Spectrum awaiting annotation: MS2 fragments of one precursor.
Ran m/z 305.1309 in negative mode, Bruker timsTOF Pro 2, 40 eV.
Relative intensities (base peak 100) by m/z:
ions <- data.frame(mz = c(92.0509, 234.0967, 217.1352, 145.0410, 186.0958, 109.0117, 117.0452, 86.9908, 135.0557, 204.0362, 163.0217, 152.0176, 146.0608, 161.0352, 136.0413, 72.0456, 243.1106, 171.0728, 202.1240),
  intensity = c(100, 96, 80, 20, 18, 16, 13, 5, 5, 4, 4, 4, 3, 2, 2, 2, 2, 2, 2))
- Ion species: [M-H]-
- Calc. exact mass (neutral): 306.1402
- What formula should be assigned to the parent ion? C16H21N2O2S-
- Which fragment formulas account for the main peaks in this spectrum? 234.0967 C13H16NOS-, 204.0362 C10H8N2OS-, 163.0217 C9H7OS-, 152.0176 C7H6NOS-, 146.0608 C9H8NO-, 109.0117 C6H5S-, 92.0509 C6H6N-, 86.9908 C3H3OS-
- m/z 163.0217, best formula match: C9H7OS-
- From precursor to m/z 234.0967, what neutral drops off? C3H5NO
- Which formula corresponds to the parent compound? C16H22N2O2S
- Index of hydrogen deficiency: 7
- functional_groups: amide, thioether, benzene ring
- Tentative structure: CC(Sc1ccccc1C(=O)NCCC1(C)CC1)C(N)=O
